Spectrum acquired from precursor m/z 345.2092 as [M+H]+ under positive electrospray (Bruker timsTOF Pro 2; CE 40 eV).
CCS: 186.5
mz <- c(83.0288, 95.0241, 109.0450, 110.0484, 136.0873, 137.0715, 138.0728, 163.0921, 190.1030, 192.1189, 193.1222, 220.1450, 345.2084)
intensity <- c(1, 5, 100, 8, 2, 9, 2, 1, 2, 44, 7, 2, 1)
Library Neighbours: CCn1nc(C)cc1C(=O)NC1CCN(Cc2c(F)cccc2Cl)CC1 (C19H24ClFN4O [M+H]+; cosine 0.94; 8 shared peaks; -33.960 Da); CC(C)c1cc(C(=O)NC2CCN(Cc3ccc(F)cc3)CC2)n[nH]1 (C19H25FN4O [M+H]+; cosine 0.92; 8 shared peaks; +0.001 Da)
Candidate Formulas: C19H25FN4O (+2.0 ppm), C15H31ClF2N2O2 (-6.6 ppm), C14H28N6O2S (+7.2 ppm); 33 CHNOPSFCl formulas within 10 ppm
Formula: C19H25FN4O
Diagnostic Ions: 109.0450 = fluorobenzyl
Smiles: CC(C)n1ccc(C(=O)NC2CCN(Cc3ccccc3F)CC2)n1
